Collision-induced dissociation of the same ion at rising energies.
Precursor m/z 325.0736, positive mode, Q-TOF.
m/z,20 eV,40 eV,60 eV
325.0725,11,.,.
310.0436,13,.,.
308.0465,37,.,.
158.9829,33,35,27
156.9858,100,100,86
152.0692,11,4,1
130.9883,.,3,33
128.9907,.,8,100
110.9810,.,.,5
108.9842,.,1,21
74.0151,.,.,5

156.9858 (C7H3ClFO+) rules the low-energy spectrum, and 128.9907 (C6H3ClF+) rules the high-energy one.
Question: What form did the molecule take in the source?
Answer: [M+H]+
Question: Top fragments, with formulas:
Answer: 308.0465 C13H11ClF4NO+, 156.9858 C7H3ClFO+, 152.0692 C6H9F3N+, 128.9907 C6H3ClF+, 108.9842 C6H2Cl+
Question: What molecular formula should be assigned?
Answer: C13H13ClF4N2O
Question: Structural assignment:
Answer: C1C(N)CCC(C(F)(F)F)N1C(=O)c1ccc(Cl)cc1F
